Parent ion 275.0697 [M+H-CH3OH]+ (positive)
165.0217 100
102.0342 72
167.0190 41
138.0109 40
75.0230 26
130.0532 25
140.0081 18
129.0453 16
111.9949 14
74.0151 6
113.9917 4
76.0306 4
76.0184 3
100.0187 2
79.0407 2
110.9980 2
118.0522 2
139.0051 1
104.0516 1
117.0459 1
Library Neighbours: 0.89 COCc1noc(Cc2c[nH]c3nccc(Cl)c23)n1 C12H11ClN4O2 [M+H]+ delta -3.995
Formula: C14H15ClN4O2
Precursor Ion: C13H12ClN4O+
Fragments: 165.0217 C8H6ClN2+; 130.0532 C8H6N2+; 102.0342 C7H4N+
Smiles: CC(C)(OC)c1noc(Cc2c[nH]c3nccc(Cl)c23)n1
Name: 5-({4-chloro-1H-pyrrolo[2,3-b]pyridin-3-yl}methyl)-3-(2-methoxypropan-2-yl)-1,2,4-oxadiazole
Instrument: Bruker timsTOF Pro 2
Collision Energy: 60 eV
Ccs: 155.4
